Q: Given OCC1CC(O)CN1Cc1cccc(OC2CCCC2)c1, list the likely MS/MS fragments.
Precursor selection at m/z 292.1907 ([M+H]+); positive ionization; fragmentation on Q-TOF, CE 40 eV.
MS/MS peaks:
[77.0386 8% <C6H5+>, 79.0546 4% <C6H7+>, 107.0496 100% <C7H7O+>, 175.1127 16% <C12H15O+>]
